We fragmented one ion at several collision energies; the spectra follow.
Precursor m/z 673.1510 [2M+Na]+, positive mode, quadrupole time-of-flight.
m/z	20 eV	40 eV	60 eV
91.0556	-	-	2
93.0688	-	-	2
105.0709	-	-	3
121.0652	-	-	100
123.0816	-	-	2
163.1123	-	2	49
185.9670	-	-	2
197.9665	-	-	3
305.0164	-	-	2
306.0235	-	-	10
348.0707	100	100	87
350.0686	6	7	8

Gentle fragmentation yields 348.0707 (C15H19NNaO3S2+) as the main ion, while stronger fragmentation makes 121.0652 (C8H9O+) the main ion.
{"fragments": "348.0707 C15H19NNaO3S2+; 163.1123 C11H15O+; 121.0652 C8H9O+", "formula": "C15H19NO3S2", "smiles": "Cc1ccc(CNS(=O)(=O)c2ccsc2)c(OC(C)C)c1", "name": "N-{[4-methyl-2-(propan-2-yloxy)phenyl]methyl}thiophene-3-sulfonamide"}
